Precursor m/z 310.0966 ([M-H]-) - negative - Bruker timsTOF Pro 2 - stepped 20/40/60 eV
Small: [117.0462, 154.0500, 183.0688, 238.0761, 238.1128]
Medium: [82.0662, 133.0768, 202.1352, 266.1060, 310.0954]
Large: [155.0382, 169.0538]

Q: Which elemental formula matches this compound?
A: C14H18ClN3O3
Q: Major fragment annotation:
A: 266.1060 C13H17ClN3O-, 238.1128 C12H17ClN3-, 202.1352 C12H16N3-, 155.0382 C7H8ClN2-, 133.0768 C8H9N2-, 117.0462 C7H5N2-, 82.0662 C5H8N-
Q: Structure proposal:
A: CC(C)c1ncc(Cl)c(C(=O)N(C2CC2)C(C)C(=O)O)n1
